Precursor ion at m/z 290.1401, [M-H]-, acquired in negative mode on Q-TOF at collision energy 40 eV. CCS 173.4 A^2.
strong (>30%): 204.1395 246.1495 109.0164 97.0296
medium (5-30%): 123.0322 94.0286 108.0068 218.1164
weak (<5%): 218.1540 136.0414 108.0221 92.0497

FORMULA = C16H21NO4
NAME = 5-(2-cyclohexylpyrrolidine-1-carbonyl)furan-2-carboxylic acid
SMILES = O=C(O)c1ccc(C(=O)N2CCCC2C2CCCCC2)o1
